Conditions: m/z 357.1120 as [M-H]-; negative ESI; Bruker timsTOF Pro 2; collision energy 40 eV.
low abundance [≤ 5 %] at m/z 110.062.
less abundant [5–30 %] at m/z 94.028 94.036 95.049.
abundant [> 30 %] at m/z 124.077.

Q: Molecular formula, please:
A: C18H19ClN4O2
Q: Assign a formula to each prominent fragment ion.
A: 124.077 C7H10NO-; 95.049 C6H7O-
Q: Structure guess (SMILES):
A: Cc1cn(-c2ccccc2Cl)nc1NC(=O)N(C)C(C)c1ccco1
